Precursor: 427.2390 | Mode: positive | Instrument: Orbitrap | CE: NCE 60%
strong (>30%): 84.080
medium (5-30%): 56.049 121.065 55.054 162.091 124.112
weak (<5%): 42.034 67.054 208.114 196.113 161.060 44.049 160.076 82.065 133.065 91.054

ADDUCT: [M+H]+
NEUTRAL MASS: 426.2319
FORMULA: C25H31FN2O3
PRECURSOR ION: C25H32FN2O3+
RDBE: 11
GROUPS: amide; methoxy; tertiary amine; benzene ring; piperidine; aryl fluoride
SMILES: COc1cccc(CC(=O)N2CCC(N3CCC(Oc4ccccc4F)CC3)CC2)c1
